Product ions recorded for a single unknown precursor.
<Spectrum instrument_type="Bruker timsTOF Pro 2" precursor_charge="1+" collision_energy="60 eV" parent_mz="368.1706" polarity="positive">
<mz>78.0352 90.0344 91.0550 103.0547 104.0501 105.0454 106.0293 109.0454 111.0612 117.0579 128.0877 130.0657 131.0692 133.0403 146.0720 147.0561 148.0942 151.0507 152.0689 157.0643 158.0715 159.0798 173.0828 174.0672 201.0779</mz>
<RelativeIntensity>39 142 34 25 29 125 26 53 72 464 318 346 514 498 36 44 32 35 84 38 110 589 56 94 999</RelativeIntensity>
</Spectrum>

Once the [M+H]+ adduct is accounted for, M = 368.1706 - 1.0073 = 367.1633 Da.
58 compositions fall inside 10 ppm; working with C17H20F3N5O (+3.6 ppm; RDBE 9).
Main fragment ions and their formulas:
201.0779 C10H9N4O+, loss of C7H12F3N
174.0672 C9H8N3O+, loss of C8H13F3N2
158.0715 C9H8N3+, loss of C8H13F3N2O
133.0403 C7H5N2O+, loss of C10H16F3N3
131.0692 C7H9F2+, loss of C10H12FN5O
128.0877 C7H11FN+, loss of C10H10F2N4O
90.0344 C6H4N+, loss of C11H17F3N4O
Substructure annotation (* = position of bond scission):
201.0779 *C(=O)NCc1ccnc(-n2cccn2)c1
158.0715 *Cc1ccnc(-n2cccn2)c1
133.0403 *C(=O)NCc1ccnc(*)c1
90.0344 *Cc1ccnc(*)c1
The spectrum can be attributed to 2,2-dimethyl-N-{[2-(1H-pyrazol-1-yl)pyridin-4-yl]methyl}-3-(trifluoromethyl)pyrrolidine-1-carboxamide, C17H20F3N5O, C1CC(C(F)(F)F)C(C)(C)N1C(=O)NCc1ccnc(-n2cccn2)c1.
